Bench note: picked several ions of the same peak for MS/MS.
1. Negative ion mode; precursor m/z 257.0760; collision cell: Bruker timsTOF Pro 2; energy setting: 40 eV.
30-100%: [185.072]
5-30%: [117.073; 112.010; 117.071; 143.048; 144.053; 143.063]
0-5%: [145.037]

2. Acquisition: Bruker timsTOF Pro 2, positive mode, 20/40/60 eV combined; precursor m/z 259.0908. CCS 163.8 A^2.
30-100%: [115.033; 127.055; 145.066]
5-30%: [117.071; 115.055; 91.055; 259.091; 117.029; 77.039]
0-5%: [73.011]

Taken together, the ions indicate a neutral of 258.0833 from 257.0760 as [M-H]-; 258.0835 from 259.0908 as [M+H]+.
Question: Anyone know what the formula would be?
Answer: C14H14N2OS
Question: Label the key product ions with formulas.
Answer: from the [M-H]- precursor, 143.063 C6H11N2S-; 143.048 C10H7O-; 117.071 C9H9-; 112.010 C4H4N2S-
Question: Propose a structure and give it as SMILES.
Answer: Cc1csc(NC(=O)C2CC2c2ccccc2)n1
